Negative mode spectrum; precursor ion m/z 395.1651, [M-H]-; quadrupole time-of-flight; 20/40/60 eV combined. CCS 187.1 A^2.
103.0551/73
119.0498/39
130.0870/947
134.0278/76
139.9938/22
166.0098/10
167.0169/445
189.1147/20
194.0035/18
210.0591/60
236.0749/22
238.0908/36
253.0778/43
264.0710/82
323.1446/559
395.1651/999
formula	C19H28N2O5S
fragments	323.1446 C16H23N2O3S-; 264.0710 C13H14NO3S-; 238.0908 C12H16NO2S-; 210.0591 C10H12NO2S-; 167.0169 C8H7O2S-; 134.0278 C4H8NO2S-; 130.0870 C6H12NO2-; 103.0551 C8H7-
name	3-[N-(propan-2-yl)-3-[4-(pyrrolidine-1-sulfonyl)phenyl]propanamido]propanoic acid
smiles	CC(C)N(CCC(=O)O)C(=O)CCc1ccc(S(=O)(=O)N2CCCC2)cc1
